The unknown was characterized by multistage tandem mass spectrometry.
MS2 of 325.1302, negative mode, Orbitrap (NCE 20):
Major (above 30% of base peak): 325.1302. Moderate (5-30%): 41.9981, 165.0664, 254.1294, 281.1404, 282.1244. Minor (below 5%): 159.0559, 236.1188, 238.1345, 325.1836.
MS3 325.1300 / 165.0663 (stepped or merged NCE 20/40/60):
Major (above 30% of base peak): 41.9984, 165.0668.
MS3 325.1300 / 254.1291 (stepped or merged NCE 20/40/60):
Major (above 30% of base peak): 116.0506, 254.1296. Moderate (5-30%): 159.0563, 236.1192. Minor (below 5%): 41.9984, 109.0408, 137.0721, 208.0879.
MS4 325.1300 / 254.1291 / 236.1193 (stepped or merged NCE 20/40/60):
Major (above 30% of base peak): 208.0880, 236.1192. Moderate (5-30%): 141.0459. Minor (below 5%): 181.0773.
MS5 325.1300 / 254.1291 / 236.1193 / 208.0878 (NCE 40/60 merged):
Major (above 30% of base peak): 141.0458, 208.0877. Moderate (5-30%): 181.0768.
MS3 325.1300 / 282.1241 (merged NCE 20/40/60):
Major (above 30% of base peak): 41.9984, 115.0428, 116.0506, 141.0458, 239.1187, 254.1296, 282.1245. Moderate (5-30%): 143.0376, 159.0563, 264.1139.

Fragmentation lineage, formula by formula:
C17H17N4O3-, minus C9H8N2O gives C8H9N2O2-
C17H17N4O3-, minus C2HNO2 gives C15H16N3O-, minus H2O gives C15H14N3-, minus C2H4 gives C13H10N3-
C17H17N4O3-, minus CHNO gives C16H16N3O2-
ADDUCT	[M-H]-
FORMULA	C17H18N4O3
SMILES	O=C1NC(=O)C2(CCCCC2NC(=O)c2cc3ccccc3[nH]2)N1
